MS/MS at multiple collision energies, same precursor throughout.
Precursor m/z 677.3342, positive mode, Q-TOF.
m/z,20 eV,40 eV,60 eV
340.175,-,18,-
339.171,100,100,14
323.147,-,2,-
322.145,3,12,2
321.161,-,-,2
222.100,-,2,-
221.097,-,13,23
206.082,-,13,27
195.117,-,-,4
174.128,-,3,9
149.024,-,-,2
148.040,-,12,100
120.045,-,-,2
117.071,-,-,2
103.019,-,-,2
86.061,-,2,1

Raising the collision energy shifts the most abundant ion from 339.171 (C20H23N2O3+) to 148.040 (C8H6NO2+).
1. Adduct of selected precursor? [2M+H]+
2. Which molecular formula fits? C20H22N2O3
3. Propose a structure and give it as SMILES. Cc1ccccc1C1CN(C(=O)c2ccc(C(N)=O)cc2)C(C)CO1
